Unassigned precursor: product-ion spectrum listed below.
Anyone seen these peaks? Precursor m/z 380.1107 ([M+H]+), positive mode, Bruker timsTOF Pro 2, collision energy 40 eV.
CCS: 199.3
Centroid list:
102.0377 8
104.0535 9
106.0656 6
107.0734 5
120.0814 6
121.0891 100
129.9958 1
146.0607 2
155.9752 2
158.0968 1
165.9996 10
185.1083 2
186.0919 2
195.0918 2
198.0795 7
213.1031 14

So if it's [M+H]+, the molecule itself is 380.1107 - 1.0073 = 379.1034 Da.
10 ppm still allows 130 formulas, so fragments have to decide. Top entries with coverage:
C17H19ClFN5S +0.1 ppm, 99%
C12H16F3N7O2S -1.1 ppm, 100%
C13H20F2N5O2PS -2.4 ppm, 100%
C17H21N3O3S2 +2.6 ppm, 100%
Tied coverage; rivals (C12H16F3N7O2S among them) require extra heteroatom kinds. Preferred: C17H21N3O3S2, +2.6 ppm, RDBE 9.
Explained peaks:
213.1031 C13H13N2O+, loss of C4H9NO2S2
198.0795 C12H10N2O+, loss of C5H12NO2S2
165.9996 C4H8NO2S2+, loss of C13H14N2O
121.0891 C8H11N+, loss of C9H11N2O3S2
106.0656 C7H8N+, loss of C10H14N2O3S2
104.0535 C4H10NS+, loss of C13H12N2O3S
102.0377 C4H8NS+, loss of C13H14N2O3S
Fragment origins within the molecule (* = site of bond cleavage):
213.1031 *c1c[nH]c(C(=O)Nc2cc(C)ccc2C)c1
165.9996 *S(=O)(=O)N1CCSCC1
121.0891 *Nc1cc(C)ccc1C
104.0535 *N1CCSCC1
The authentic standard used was N-(2,5-dimethylphenyl)-4-(thiomorpholine-4-sulfonyl)-1H-pyrrole-2-carboxamide, C17H21N3O3S2, SMILES Cc1ccc(C)c(NC(=O)c2cc(S(=O)(=O)N3CCSCC3)c[nH]2)c1.
